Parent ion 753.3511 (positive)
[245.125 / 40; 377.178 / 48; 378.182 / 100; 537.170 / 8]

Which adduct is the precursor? [2M+H]+
What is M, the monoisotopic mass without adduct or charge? 376.1711
State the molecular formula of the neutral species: C19H22F2N4O2
What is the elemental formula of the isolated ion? C38H45F4N8O4+
For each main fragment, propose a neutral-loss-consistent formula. 377.178 C19H23F2N4O2+
Instrument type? Bruker timsTOF Pro 2
CE: 40 eV
CCS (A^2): 275.6
